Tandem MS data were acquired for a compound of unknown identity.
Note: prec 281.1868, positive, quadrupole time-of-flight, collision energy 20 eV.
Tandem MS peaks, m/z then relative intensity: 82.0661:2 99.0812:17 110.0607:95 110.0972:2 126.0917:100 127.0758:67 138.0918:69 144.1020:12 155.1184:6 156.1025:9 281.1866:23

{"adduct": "[M+H]+", "neutral_mass": "280.1787", "precursor_ion": "C15H25N2O3+", "fragments": "138.0918 C8H12NO+; 126.0917 C7H12NO+; 110.0607 C6H8NO+", "formula": "C15H24N2O3", "rdbe": "5", "groups": "amide", "smiles": "CCc1noc(CC)c1CNC(=O)C1CCCOC1C"}
